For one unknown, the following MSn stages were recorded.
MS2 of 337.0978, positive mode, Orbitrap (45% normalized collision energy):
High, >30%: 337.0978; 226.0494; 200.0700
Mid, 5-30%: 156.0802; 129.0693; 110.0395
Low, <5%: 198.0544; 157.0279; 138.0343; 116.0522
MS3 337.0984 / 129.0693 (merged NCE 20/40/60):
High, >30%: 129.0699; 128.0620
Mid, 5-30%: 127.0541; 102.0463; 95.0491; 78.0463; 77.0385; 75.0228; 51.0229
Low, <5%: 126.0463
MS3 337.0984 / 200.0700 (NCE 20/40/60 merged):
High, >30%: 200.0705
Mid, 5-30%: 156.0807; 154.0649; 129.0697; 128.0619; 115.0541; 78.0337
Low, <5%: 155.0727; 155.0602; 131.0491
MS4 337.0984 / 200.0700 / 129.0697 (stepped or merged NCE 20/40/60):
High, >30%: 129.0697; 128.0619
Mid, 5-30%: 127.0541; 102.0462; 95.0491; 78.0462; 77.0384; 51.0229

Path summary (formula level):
C19H14FN2O3+, minus C7H4FNO gives C12H10NO2+
1. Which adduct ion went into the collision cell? [M+H]+
2. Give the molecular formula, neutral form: C19H13FN2O3
3. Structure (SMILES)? c1ccc2oc(=O)c3cc(C(=O)Nc4ccccc4F)n(C)c3c2c1
4. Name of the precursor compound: N-(2-FLUOROPHENYL)-1-METHYL-4-OXO-1H,4H-CHROMENO[4,3-B]PYRROLE-2-CARBOXAMIDE
